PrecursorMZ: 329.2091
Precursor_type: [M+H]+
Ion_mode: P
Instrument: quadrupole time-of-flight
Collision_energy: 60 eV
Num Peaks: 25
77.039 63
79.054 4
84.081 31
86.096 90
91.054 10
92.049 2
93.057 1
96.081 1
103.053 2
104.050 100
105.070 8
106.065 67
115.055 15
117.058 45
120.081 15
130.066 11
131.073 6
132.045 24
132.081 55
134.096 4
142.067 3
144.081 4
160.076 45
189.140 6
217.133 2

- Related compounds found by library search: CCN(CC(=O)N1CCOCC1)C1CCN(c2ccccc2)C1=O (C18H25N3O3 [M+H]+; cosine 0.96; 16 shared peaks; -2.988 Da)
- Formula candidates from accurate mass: C17H24N6O (+2.0 ppm), C12H30FN4O3P (-6.5 ppm), C19H33ClS (+8.1 ppm); 25 CHNOPSFCl formulas within 10 ppm
- What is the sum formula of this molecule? C17H24N6O
- Interpret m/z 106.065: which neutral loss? C10H17N5O
- Which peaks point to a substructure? 77.039 = phenyl
- Report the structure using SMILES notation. CCCn1nnnc1CN(CC)C1CCN(c2ccccc2)C1=O
